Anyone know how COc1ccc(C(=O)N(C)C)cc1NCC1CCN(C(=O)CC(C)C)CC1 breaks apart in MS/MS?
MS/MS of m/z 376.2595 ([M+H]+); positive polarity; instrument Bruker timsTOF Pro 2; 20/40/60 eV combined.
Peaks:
High | 331.2027 [C19H27N2O3+]; 376.2608 [C21H34N3O3+]
Mid | 96.0811 [C6H10N+]; 98.0968 [C6H12N+]; 135.0684 [C8H9NO+]; 164.1440 [C11H18N+]; 292.2029 [C16H26N3O2+]
Low | 120.0448 [C7H6NO+]; 136.0754 [C8H10NO+]; 164.0713 [C9H10NO2+]; 230.1181 [C14H16NO2+]; 247.1448 [C14H19N2O2+]
